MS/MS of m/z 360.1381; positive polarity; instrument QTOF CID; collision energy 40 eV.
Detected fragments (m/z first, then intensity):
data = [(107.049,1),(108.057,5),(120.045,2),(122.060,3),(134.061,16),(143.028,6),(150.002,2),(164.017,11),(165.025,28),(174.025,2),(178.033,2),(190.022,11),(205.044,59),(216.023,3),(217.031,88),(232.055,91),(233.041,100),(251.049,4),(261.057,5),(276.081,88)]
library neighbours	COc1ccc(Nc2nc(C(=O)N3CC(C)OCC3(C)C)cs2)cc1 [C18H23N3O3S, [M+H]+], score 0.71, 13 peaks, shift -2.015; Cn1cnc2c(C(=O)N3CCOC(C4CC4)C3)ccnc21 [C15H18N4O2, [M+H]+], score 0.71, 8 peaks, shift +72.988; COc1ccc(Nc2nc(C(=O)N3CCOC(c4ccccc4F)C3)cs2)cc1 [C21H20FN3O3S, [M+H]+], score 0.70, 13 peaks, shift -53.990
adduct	[M+H]+
neutral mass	359.1304
candidate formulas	C14H24ClF2NO5 (-0.8 ppm), C9H23FN7O3PS (+1.0 ppm), C18H21N3O3S (+1.3 ppm), C12H22N7O2PS (+4.2 ppm), C9H20F2N7O4P (+7.2 ppm); 80 CHNOPSFCl formulas within 10 ppm
formula	C18H21N3O3S
groups	amide; methoxy; aniline nitrogen; benzene ring; morpholine; thiazole
smiles	COc1ccc(Nc2nc(C(=O)N3CCOCC3C3CC3)cs2)cc1
